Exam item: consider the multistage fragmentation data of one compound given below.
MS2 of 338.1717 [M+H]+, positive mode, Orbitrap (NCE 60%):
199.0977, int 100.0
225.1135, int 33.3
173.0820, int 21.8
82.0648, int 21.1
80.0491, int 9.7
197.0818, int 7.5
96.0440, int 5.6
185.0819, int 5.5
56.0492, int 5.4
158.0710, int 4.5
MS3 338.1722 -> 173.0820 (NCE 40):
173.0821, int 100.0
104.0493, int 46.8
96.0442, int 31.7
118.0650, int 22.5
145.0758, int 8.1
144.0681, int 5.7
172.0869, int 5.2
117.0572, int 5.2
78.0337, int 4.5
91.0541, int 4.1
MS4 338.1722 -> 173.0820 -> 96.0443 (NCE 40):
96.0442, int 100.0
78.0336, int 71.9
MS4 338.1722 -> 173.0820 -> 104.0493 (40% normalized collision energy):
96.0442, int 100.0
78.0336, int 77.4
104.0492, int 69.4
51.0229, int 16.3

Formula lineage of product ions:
C17H20N7O+ -(C8H11N3O)-> C9H9N4+
Q: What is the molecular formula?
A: C17H19N7O
Q: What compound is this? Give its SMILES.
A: n1c(C)noc1CN1CCN(c2ccc(-c3ccccn3)nn2)CC1
